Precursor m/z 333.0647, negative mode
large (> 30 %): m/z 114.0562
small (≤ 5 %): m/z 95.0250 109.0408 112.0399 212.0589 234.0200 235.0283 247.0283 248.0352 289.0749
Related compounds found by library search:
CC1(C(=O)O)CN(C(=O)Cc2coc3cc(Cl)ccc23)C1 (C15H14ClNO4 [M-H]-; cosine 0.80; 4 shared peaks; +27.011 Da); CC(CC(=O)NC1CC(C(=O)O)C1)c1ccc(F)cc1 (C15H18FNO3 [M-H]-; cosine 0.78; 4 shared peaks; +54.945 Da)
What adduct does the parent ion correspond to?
[M-H]-
What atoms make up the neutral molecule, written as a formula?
C16H15ClN2O4
Determine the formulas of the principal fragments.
235.0283 C11H8ClN2O2-; 212.0589 C12H8N2O2-; 114.0562 C5H8NO2-
What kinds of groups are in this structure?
carboxylic acid; amide; benzene ring; pyrrolidine; aryl chloride
Structure, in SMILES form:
O=C(O)C1CCN(C(=O)Cc2coc(-c3ccc(Cl)cc3)n2)C1
Instrument:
Bruker timsTOF Pro 2
Which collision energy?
40 eV
Collision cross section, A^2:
190.8
